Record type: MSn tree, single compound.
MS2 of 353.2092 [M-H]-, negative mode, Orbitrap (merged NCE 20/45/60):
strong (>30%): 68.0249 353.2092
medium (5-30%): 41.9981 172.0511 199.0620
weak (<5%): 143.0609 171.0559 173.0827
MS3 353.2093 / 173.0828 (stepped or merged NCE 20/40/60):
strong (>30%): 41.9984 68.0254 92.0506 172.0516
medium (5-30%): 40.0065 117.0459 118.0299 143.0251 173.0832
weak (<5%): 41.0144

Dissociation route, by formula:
C19H25N6O-, minus C10H16N2O gives C9H9N4-
Formula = C19H26N6O
Smiles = O=C(Nc1cccc(Cn2cncn2)c1)N1CCCC(N2CCCC2)C1
